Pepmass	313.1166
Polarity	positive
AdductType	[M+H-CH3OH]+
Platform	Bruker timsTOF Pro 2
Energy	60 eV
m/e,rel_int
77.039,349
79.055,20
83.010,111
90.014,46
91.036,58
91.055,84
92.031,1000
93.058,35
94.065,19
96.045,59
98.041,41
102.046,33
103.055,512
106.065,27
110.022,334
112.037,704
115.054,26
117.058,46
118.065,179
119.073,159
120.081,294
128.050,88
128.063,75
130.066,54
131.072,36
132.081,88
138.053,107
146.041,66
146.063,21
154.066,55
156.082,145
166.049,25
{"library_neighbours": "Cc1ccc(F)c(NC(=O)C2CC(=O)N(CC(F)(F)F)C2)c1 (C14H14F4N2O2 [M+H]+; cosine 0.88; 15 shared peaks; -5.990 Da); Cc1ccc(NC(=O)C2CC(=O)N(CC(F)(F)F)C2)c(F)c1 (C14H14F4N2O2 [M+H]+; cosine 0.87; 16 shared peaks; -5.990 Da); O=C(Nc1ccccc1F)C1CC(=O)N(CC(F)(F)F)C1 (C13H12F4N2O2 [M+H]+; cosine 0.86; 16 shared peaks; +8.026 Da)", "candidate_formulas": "C18H23ClF2O2 (+0.2 ppm), C13H29ClN2O2S2 (-1.0 ppm), C16H19F3N2O3 (+2.2 ppm); 71 CHNOPSFCl formulas within 10 ppm", "formula": "C16H19F3N2O3", "precursor_ion": "C15H16F3N2O2+", "diagnostic_ions": "77.039 = phenyl", "groups": "amide; lactam; methoxy; benzene ring; trifluoromethyl", "smiles": "COC(C)c1cccc(NC(=O)C2CC(=O)N(CC(F)(F)F)C2)c1"}
